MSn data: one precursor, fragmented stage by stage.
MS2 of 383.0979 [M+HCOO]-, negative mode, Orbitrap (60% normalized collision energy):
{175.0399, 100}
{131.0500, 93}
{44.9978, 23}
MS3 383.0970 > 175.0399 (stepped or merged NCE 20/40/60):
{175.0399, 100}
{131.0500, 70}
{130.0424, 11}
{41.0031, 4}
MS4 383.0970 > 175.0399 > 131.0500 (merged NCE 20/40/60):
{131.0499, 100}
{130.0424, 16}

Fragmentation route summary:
C17H19O10- -(C7H12O7)-> C10H7O3- -(CO2)-> C9H7O-
FORMULA: C16H18O8
NAME: Gerberinside
SMILES: Cc1cccc2oc(=O)cc(OC3OC(CO)C(O)C(O)C3O)c12
REPORTED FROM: Ethulia conyzoides, Gerbera jamesonii, Gerbera delavayi, Ethulia vernonioides
